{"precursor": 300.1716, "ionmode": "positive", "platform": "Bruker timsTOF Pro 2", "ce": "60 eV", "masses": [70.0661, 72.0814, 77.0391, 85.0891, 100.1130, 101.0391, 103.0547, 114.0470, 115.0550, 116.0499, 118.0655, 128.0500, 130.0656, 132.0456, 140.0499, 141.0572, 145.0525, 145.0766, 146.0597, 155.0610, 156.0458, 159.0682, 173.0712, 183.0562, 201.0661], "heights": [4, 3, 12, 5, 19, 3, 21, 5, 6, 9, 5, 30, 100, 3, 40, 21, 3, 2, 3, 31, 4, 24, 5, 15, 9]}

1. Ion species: [M+H]+
2. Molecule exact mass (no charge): 299.1634
3. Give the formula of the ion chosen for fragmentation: C17H22N3O2+
4. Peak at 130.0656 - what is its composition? C9H8N+
5. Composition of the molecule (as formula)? C17H21N3O2
6. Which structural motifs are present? urea, benzene ring, pyridine
7. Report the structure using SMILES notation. C=C(C)CN(CC)C(=O)NCc1cc(=O)[nH]c2ccccc12
